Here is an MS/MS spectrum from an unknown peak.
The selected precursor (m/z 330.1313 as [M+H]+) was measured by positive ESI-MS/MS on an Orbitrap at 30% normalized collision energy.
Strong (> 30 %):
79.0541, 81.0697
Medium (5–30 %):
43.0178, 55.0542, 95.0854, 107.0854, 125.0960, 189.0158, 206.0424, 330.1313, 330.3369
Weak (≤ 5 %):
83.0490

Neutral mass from [M+H]+: 330.1313 - 1.0073 = 329.1240 Da.
Accurate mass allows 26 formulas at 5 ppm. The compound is C16H18F3NO3 (+0.4 ppm, 7 rings plus double bonds).
Main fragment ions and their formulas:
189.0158 C8H4F3O2+, loss of C8H15NO
125.0960 C8H13O+, loss of C8H6F3NO2
107.0854 C8H11+, loss of C8H8F3NO3
81.0697 C6H9+, loss of C10H10F3NO3
79.0541 C6H7+, loss of C10H12F3NO3
Structural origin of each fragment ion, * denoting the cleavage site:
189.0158 *C(=O)c1cccc(OC(F)(F)F)c1
125.0960 *C1CCC12CCOCC2
79.0541 *c1cccc(*)c1
Formula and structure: C16H18F3NO3; C1CC2(CCO1)CCC2NC(=O)c1cccc(OC(F)(F)F)c1
